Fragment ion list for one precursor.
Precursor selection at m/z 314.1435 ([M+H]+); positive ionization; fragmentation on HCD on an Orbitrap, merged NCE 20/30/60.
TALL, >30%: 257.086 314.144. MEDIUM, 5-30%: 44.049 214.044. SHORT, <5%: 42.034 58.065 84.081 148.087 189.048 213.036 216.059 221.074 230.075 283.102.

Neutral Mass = 313.1361
Fragments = 257.086 C13H13N4S+; 214.044 C11H8N3S+; 84.081 C5H10N+; 44.049 C2H6N+
Formula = C16H19N5S
Rdbe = 10
Groups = tertiary amine; pyridine; piperazine; thiophene; pyrimidine
Smiles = Cc1cc(C)c2c(n1)sc1c(N3CCN(C)CC3)ncnc12
